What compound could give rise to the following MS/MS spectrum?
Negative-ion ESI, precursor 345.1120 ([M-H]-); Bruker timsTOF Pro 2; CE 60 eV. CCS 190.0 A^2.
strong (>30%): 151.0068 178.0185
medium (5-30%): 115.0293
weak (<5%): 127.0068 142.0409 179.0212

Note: [M-H]- assumed; M = 345.1120 + 1.0073 = 346.1193 Da.
Elemental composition C17H19ClN4O2 (-1.1 ppm, RDBE 10), picked from 84 formulas within 10 ppm.
The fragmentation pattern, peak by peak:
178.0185 C8H5ClN3-, loss of C9H13NO2
142.0409 C8H4N3-, loss of C9H14ClNO2
Fragment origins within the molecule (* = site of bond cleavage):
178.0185 *Nc1ccc2cc(Cl)cnc2n1
142.0409 *Nc1ccc2cc(*)cnc2n1
It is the C17H19ClN4O2 compound drawn as CC(NC(=O)C1CCCC1)C(=O)Nc1ccc2cc(Cl)cnc2n1.
